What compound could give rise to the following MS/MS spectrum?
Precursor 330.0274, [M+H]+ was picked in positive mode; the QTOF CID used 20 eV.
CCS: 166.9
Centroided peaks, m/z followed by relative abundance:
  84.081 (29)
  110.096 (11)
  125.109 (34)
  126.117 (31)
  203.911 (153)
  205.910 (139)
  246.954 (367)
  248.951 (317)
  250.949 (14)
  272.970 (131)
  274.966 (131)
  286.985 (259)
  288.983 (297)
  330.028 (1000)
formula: C12H16BrN3OS
smiles: Cc1nc(C(=O)N2CCN(C3CC3)CC2)c(Br)s1
